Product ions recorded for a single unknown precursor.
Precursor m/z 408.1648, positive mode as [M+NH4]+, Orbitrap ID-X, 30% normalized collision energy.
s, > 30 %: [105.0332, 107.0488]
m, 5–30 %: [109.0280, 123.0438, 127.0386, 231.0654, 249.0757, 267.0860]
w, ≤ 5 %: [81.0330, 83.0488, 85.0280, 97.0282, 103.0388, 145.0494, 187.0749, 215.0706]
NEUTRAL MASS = 390.1315
PRECURSOR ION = C20H26NO8+
FRAGMENTS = 249.0757 C13H13O5+, 107.0488 C7H7O+, 105.0332 C7H5O+
DIAGNOSTIC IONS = 105.0332 = benzoyl
FORMULA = C20H22O8
RDBE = 10
CLASS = Organooxygen compounds / Carbohydrates and carbohydrate conjugates
NP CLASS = Shikimates and Phenylpropanoids; Phenolic acids (C6-C1); Simple phenolic acids
GROUPS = ester, alcohol, glycoside, benzene ring
NAME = Populin
SMILES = O=C(OCC1OC(Oc2ccccc2CO)C(O)C(O)C1O)c1ccccc1
MAIN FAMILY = Salicaceae
